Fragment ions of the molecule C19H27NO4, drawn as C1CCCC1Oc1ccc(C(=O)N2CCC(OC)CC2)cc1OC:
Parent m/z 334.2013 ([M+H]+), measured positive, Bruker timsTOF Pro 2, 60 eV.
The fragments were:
- +++ over 30%: 108.021 [C6H4O2+] 123.045 [C7H7O2+] 151.039 [C8H7O3+]
- ++ 5 to 30%: 65.039 [C5H5+] 67.054 [C5H7+] 77.039 [C6H5+] 80.026 [C5H4O+] 93.034 [C6H5O+] 95.049 [C6H7O+] 136.016
- + up to 5%: 84.081 [C5H10N+]
CCS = 188.1
